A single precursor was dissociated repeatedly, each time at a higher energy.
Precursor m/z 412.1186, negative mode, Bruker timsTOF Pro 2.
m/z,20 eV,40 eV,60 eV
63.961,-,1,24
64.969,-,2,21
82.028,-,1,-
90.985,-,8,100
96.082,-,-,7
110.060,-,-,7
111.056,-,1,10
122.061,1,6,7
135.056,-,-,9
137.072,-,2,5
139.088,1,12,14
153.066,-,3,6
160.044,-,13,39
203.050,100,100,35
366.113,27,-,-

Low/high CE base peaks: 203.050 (C7H11N2O3S-) / 90.985 (C2H3O2S-).
1. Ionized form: [M+HCOO]-
2. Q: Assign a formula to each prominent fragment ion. 366.113 C16H20N3O5S-, 203.050 C7H11N2O3S-, 160.044 C6H10NO2S-, 139.088 C7H11N2O-, 90.985 C2H3O2S-, 64.969 HO2S-, 63.961 O2S-
3. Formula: C16H21N3O5S
4. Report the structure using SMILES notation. NC(=O)C1CCS(=O)(=O)C12CN(C(=O)NCc1ccc(OC)cc1)C2
